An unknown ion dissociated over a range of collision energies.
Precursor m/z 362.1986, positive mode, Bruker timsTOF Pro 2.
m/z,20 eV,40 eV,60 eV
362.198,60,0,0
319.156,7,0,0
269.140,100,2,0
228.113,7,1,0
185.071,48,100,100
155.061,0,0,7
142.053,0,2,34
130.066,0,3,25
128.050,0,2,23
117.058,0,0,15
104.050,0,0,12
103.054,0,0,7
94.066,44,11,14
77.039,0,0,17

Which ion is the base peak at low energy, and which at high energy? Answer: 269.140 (C15H17N4O+) and 185.071 (C11H9N2O+), respectively.
Fragmented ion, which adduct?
[M+H]+
Which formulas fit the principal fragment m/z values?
269.140 C15H17N4O+, 185.071 C11H9N2O+, 142.053 C9H6N2+, 130.066 C9H8N+, 128.050 C9H6N+, 117.058 C8H7N+, 104.050 C7H6N+, 94.066 C6H8N+
Top-ranked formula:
C21H23N5O
Which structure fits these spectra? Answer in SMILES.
Cc1cn(-c2ccccc2)nc1C(=O)N1CCN(Cc2cccnc2)CC1
